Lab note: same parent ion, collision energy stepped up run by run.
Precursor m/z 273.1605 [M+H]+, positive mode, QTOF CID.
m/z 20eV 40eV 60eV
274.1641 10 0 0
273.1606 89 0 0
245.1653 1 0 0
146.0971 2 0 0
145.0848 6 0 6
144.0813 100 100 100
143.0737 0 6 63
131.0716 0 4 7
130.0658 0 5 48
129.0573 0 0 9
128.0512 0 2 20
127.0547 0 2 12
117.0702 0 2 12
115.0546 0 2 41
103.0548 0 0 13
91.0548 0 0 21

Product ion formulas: 144.0813 C10H10N+; 143.0737 C10H9N+; 130.0658 C9H8N+; 128.0512 C9H6N+; 127.0547 C10H7+; 115.0546 C9H7+. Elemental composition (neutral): C16H20N2O2. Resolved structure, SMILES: Cc1cc2ccccc2n1CC(=O)N1CCOC(C)C1.
